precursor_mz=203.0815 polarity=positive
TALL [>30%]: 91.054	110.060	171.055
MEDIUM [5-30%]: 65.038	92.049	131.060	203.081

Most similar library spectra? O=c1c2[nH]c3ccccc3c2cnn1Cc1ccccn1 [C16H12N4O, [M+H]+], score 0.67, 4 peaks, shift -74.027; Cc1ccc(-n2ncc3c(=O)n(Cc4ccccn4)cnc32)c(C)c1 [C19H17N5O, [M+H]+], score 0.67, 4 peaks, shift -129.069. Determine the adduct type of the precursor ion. [M+H-H2O]+. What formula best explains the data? C11H12N2O3. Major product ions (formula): 171.055 C10H7N2O+; 131.060 C8H7N2+; 110.060 C6H8NO+; 92.049 C6H6N+. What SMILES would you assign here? O=C(O)C1CC(=O)N(Cc2ccccn2)C1. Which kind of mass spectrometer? Orbitrap ID-X. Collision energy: NCE 45%.
